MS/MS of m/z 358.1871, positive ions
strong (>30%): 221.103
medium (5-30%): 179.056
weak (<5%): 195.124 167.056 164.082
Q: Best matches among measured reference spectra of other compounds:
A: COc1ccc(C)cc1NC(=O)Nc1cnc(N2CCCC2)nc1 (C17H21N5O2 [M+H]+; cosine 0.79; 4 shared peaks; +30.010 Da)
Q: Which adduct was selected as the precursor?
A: [M+H]+
Q: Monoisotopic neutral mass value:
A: 357.1801
Q: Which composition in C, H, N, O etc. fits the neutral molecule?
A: C18H23N5O3
Q: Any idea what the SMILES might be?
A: c1c(OC)ccc(NC(=O)Nc2cnc(OC)nc2N2CCCC2)c1C
Q: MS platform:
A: Orbitrap ID-X
Q: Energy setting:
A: 45% (normalized)
